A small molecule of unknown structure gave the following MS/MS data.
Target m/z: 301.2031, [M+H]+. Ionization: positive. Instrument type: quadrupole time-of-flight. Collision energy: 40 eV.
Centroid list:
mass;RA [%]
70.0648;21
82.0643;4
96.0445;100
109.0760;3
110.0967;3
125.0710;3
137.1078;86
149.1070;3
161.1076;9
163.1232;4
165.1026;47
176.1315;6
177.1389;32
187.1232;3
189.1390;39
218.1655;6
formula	C17H24N4O
smiles	Cc1cnc(CN2CCCC2c2nc3c(n2C)CCCC3)o1
name	1-methyl-2-{1-[(5-methyl-1,3-oxazol-2-yl)methyl]pyrrolidin-2-yl}-4,5,6,7-tetrahydro-1H-1,3-benzodiazole
